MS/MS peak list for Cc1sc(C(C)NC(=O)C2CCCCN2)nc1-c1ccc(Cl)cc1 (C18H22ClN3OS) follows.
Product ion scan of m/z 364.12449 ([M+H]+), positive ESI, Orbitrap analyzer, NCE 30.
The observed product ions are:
Big peaks (30-100%): 236.02951	84.08034
Mid-size peaks (5-30%): 253.05606
Small peaks (0-5%): 137.10719
